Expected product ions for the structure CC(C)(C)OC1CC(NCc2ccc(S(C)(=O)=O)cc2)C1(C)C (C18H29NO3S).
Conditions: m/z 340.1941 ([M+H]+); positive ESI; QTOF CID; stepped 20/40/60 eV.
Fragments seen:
Tall [>30%] | 284.132 [C14H22NO3S+] / 107.050 [C7H7O+]
Medium [5-30%] | 186.059 [C8H12NO2S+] / 266.121 [C14H20NO2S+] / 81.070 [C6H9+] / 169.032 [C8H9O2S+] / 79.055 [C6H7+]
Short [<5%] | 340.194 [C18H30NO3S+] / 77.039 [C6H5+]
